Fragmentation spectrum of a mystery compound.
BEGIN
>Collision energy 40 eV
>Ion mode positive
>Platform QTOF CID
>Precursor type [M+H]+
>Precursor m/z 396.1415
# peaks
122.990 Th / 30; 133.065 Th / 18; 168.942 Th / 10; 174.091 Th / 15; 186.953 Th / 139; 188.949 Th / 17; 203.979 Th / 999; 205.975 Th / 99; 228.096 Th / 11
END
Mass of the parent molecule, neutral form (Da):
395.1337
Elemental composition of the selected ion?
C18H26N3O3S2+
Which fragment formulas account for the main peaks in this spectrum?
203.979 C6H6NO3S2+; 186.953 C6H3O3S2+; 122.990 C6H3OS+
Elemental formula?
C18H25N3O3S2
Total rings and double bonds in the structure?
8
functional_groups:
amide, tertiary amine, sulfonamide, benzene ring, thiophene
Write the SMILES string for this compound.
CCc1ccc(C(CNC(=O)c2sc(S(N)(=O)=O)cc2C)N(C)C)cc1
Identify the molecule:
N-[2-(dimethylamino)-2-(4-ethylphenyl)ethyl]-3-methyl-5-sulfamoylthiophene-2-carboxamide
